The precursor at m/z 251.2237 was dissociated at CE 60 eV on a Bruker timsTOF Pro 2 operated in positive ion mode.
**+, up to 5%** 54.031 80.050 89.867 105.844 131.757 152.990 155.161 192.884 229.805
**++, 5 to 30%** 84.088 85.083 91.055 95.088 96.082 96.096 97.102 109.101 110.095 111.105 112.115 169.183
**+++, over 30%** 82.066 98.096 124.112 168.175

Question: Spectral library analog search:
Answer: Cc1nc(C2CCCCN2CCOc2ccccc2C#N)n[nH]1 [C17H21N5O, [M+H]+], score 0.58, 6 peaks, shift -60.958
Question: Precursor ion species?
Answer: [M+H]+
Question: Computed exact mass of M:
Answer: 250.2157
Question: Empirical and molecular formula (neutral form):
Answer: C14H26N4
Question: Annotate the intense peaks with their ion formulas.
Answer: 168.175 C11H22N+; 124.112 C8H14N+; 98.096 C6H12N+; 96.082 C6H10N+; 82.066 C5H8N+
Question: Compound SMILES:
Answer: CCC1(CC)CCCN(Cc2ncnn2C)CC1
